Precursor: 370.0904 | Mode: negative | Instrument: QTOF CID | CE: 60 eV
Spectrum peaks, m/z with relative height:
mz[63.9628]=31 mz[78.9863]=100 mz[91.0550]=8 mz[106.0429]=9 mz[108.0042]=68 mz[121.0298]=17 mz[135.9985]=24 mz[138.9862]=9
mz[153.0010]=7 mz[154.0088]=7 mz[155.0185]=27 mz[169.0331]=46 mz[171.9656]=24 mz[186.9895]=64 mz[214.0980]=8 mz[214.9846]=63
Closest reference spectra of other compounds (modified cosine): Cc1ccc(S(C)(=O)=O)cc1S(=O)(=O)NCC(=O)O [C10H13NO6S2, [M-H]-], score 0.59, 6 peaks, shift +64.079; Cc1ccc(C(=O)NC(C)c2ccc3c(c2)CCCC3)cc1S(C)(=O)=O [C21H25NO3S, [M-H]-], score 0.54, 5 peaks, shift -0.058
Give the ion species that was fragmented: [M-H]-
Which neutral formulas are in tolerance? C15H21N3O4S2 (+0.9 ppm), C14H23ClFNO5S (+2.0 ppm), C11H20F2N5O3PS (-4.2 ppm); 120 CHNOPSFCl formulas within 10 ppm
Empirical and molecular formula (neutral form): C15H21N3O4S2
State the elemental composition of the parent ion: C15H20N3O4S2-
Enter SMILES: CCn1nc(C)c(NS(=O)(=O)c2cc(S(C)(=O)=O)ccc2C)c1C
Compound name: N-(1-ethyl-3,5-dimethyl-1H-pyrazol-4-yl)-5-methanesulfonyl-2-methylbenzene-1-sulfonamide
